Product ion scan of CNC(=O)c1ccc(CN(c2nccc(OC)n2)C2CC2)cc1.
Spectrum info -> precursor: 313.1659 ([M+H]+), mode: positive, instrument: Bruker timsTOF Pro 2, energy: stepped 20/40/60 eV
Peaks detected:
SMALL PEAKS (below 5%) at m/z 77.039 [C6H5+] / 105.064 / 107.050 [C7H7O+] / 118.042 [C6H4N3+] / 119.073 [C8H9N+] / 150.068 [C7H8N3O+] / 282.124 [C16H16N3O2+].
MID-SIZE PEAKS (5-30%) at m/z 90.047 [C7H6+] / 91.054 [C7H7+].
BIG PEAKS (above 30% of base peak) at m/z 120.081 [C8H10N+] / 148.076 [C9H10NO+] / 313.167 [C17H21N4O2+].
